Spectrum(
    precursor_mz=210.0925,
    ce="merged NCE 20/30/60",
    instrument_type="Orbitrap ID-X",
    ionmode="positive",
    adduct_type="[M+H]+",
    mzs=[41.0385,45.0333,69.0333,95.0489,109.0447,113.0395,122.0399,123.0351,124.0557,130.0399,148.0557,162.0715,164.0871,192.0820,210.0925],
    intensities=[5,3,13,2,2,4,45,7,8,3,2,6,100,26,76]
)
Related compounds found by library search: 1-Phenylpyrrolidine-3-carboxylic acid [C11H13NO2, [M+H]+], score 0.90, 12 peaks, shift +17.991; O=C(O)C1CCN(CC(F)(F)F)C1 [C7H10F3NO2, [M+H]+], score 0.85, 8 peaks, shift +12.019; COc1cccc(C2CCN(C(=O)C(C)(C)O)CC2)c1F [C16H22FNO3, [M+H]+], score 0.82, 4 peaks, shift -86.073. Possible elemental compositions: C11H12FNO2 (+0.1 ppm), C6H13ClFN5 (+4.2 ppm). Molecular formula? C11H12FNO2. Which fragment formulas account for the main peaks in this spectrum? 192.0820 C11H11FNO+; 164.0871 C10H11FN+; 122.0399 C7H5FN+. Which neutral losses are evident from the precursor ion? H2O (water) to 192.0820, CH2O2 (formic acid (or H2O + CO)) to 164.0871. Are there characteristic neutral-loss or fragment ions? 109.0447 = fluorobenzyl. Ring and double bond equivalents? 6. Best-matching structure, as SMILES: O=C(O)C1CCN(c2ccccc2F)C1. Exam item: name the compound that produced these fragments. 1-(2-fluorophenyl)pyrrolidine-3-carboxylic acid.
